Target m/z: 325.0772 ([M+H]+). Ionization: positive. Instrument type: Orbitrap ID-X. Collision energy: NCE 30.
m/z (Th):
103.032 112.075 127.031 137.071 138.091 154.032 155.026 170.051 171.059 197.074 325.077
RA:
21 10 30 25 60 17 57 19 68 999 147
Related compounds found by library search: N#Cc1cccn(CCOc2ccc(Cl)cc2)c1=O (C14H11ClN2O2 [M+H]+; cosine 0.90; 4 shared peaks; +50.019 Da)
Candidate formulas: C15H17ClN2O2S (0.0 ppm), C7H19Cl2FN6OS (-0.9 ppm), C13H19ClFO4P (+1.8 ppm), C10H20ClF3N2S2 (-2.9 ppm), C17H18Cl2O2 (+4.7 ppm); 48 CHNOPSFCl formulas within 5 ppm
Molecular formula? C15H17ClN2O2S
Determine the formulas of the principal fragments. 197.074 C9H13N2OS+; 171.059 C7H11N2OS+; 155.026 C8H8ClO+
What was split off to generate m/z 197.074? C6H5ClO
In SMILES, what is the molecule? CCCc1cc(=O)nc(SCCOc2ccc(Cl)cc2)[nH]1
